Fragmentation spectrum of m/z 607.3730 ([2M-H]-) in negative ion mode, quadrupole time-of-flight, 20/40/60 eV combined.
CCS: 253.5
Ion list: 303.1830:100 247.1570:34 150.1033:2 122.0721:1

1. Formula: C16H24N4O2
2. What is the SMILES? CCC(=O)N1CCC(C(=O)Nc2cc(C3CC3)n(CC)n2)C1
